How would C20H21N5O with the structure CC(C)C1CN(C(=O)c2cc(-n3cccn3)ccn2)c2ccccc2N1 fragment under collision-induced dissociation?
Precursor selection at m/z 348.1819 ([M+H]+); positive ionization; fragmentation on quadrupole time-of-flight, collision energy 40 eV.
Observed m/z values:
132.069 -> 0.10
133.077 -> 1.00
144.056 -> 0.56
162.067 -> 0.04
176.131 -> 0.18
262.109 -> 0.11
274.110 -> 0.04
330.173 -> 0.07
CCS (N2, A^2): 182.6
